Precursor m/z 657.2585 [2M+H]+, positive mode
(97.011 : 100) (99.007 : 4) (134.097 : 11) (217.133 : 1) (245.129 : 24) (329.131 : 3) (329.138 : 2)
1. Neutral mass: 328.1245
2. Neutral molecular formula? C18H20N2O2S
3. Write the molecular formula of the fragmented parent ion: C36H41N4O4S2+
4. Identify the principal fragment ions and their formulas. 245.129 C14H17N2O2+, 134.097 C9H12N+, 97.011 C5H5S+
5. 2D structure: O=C1CCC(C(=O)N(CCc2ccccc2)Cc2cccs2)N1
6. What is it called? (2R)-5-oxo-N-(2-phenylethyl)-N-[(thiophen-2-yl)methyl]pyrrolidine-2-carboxamide
7. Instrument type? Bruker timsTOF Pro 2
8. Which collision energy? 40 eV
9. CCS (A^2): 245.7
